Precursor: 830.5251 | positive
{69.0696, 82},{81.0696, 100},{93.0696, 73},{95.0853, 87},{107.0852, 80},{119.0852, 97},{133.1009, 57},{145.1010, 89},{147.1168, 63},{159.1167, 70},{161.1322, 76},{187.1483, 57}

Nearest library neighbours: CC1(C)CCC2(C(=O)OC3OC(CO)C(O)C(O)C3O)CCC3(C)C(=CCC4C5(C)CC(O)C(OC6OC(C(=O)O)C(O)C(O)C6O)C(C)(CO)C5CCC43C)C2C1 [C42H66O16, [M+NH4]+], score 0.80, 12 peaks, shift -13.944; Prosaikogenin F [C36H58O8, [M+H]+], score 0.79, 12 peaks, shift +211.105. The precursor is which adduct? [M+NH4]+. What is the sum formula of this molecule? C43H72O14. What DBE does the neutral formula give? 8. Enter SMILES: COC1C=C2C(CCC(OC3OC(CO)C(O)C(O)C3O)C2(C)C)C2(C)CCC3(C)C(C(C)C(O)C(C=C(C)C)OC4OC(CO)C(O)C(O)C4O)CCC3(C)C12. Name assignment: Karaviloside V. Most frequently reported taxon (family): Cucurbitaceae. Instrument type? Orbitrap ID-X. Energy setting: NCE 60.
